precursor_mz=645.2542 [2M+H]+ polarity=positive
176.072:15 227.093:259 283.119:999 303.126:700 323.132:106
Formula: C15H16F2N4O2
Main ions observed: 283.119 C15H15N4O2+
Index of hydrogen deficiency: 9
Suggested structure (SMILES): CCC(=O)Nc1cccc(C(=O)Nc2c(C(F)F)n[nH]c2C)c1
MS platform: Bruker timsTOF Pro 2
Energy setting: 40 eV
CCS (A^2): 255.2
